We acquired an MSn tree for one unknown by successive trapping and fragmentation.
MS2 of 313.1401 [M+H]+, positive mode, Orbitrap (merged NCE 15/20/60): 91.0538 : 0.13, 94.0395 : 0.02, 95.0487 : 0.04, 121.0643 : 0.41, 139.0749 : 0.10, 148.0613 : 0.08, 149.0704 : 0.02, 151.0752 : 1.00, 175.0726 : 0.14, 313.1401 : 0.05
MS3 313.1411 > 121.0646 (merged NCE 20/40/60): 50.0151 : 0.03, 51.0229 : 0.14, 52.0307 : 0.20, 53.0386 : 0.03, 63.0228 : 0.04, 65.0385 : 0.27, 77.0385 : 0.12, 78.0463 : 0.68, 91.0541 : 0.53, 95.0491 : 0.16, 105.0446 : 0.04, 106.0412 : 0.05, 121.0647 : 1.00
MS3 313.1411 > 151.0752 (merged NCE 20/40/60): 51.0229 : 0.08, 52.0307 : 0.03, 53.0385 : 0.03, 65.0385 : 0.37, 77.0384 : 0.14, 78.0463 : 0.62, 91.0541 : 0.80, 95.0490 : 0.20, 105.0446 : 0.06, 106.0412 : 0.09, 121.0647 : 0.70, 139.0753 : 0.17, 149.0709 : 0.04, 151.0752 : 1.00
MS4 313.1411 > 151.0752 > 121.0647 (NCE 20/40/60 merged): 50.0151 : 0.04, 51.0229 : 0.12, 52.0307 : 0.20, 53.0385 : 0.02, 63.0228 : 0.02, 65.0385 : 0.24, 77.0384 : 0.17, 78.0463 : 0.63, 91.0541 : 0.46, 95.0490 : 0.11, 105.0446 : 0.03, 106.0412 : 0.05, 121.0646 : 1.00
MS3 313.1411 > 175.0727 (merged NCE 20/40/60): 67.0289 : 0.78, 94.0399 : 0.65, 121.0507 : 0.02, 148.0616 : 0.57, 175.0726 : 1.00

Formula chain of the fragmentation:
C15H17N6O2+ -(C7H8N6O)-> C8H9O+
C15H17N6O2+ -(C6H6N6)-> C9H11O2+ -(CH2O)-> C8H9O+
C15H17N6O2+ -(C8H10O2)-> C7H7N6+
FORMULA	C15H16N6O2
SMILES	COc1ccc(CNc2cc(-n3cncn3)ncn2)c(OC)c1
